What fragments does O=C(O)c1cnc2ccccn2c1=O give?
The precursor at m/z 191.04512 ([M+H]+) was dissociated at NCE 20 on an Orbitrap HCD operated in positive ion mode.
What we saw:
96.04426 4
105.04466 6
123.05515 17
147.05518 47 C8H7N2O+
173.03456 46 C9H5N2O2+
191.04504 100 C9H7N2O3+
